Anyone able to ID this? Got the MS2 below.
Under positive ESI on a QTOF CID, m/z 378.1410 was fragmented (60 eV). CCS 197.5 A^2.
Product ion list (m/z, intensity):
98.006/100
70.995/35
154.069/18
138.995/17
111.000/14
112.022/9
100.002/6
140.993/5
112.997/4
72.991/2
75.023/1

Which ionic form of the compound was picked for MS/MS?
[M+H]+
Monoisotopic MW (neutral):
377.1329
What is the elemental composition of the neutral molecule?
C19H24ClN3OS
RDBE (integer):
9
Molecular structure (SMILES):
CC(C)(C)c1nc(CN2CCN(C(=O)c3ccc(Cl)cc3)CC2)cs1
Which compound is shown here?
1-[(2-tert-butyl-1,3-thiazol-4-yl)methyl]-4-(4-chlorobenzoyl)piperazine
